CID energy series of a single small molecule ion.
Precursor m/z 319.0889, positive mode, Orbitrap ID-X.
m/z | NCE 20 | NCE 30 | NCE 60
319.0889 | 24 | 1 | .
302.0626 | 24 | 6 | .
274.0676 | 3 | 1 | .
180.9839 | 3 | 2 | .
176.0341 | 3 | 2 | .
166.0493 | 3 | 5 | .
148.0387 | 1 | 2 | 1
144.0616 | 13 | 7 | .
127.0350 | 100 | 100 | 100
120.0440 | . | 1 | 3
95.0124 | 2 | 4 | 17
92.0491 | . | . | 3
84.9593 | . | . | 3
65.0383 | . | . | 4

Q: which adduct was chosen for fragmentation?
[M+H]+
Molecular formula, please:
C16H12F2N2O3
Predicted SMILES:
c1(CC(=O)NCc2c(F)cccc2F)cc(-c2ccco2)on1
